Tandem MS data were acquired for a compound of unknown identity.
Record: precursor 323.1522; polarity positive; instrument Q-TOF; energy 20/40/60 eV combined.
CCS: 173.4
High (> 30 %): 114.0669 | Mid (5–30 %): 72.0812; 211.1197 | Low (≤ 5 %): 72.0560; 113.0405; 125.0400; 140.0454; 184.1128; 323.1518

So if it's [M+H]+, the molecule itself is 323.1522 - 1.0073 = 322.1449 Da.
Accurate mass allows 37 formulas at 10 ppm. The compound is C15H19FN4O3 (+2.5 ppm, 8 rings plus double bonds).
Annotated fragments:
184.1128 C10H15FNO+, loss of C5H5N3O2
114.0669 C4H8N3O+, loss of C11H12FNO2
72.0812 C4H10N+, loss of C11H10FN3O3
Bond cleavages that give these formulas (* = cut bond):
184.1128 *NCC(CC)Oc1cccc(F)c1
114.0669 *NCc1noc(C)n1
72.0812 *NCC(*)CC
With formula C15H19FN4O3, the structure that explains the spectrum is C(=O)(NCc1noc(C)n1)NCC(CC)Oc1cccc(F)c1.
